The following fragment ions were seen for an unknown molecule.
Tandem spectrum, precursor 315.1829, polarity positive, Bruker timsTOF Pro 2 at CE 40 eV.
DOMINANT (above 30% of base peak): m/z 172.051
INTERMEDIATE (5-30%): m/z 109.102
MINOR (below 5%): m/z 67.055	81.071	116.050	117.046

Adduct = [M+H]+
Formula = C17H22N4O2
Smiles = CC1(CNC(=O)c2cnn(-c3ccccc3)n2)CCCCC1O
